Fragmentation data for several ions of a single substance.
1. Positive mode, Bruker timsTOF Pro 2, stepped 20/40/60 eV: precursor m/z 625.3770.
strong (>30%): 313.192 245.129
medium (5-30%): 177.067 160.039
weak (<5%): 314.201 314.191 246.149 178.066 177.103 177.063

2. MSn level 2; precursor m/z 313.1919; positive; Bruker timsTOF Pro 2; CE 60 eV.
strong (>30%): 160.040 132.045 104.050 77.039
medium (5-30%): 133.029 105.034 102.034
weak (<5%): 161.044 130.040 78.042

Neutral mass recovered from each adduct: 312.1849 from 625.3770 as [2M+H]+; 312.1846 from 313.1919 as [M+H]+.
Proposed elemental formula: C19H24N2O2. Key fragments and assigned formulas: from the [2M+H]+ precursor, 313.192 C19H25N2O2+; 245.129 C14H17N2O2+; 177.067 C9H9N2O2+; 160.039 C9H6NO2+. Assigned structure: O=C(Cc1noc2ccccc12)N(C1CCCC1)C1CCCC1. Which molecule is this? 2-(1,2-benzoxazol-3-yl)-N,N-dicyclopentylacetamide.
